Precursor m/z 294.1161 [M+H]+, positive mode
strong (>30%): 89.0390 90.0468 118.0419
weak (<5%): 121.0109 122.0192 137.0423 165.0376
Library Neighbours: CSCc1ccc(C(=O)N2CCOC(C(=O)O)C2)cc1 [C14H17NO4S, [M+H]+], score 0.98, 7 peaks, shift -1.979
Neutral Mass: 293.1086
Candidate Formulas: C13H13F2N5O (0.0 ppm), C15H19NO3S (+0.9 ppm), C10H19F4NO2S (+5.3 ppm); 26 CHNOPSFCl formulas within 10 ppm
Formula: C15H19NO3S
Fragments: 165.0376 C9H9OS+; 137.0423 C8H9S+; 122.0192 C7H6S+; 118.0419 C8H6O+; 90.0468 C7H6+; 89.0390 C7H5+
Smiles: CSCc1ccc(C(=O)N2CCC(C)(C(=O)O)C2)cc1
Name: 3-methyl-1-{4-[(methylsulfanyl)methyl]benzoyl}pyrrolidine-3-carboxylic acid
Instrument: Bruker timsTOF Pro 2
Collision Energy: 60 eV
Ccs: 171.6
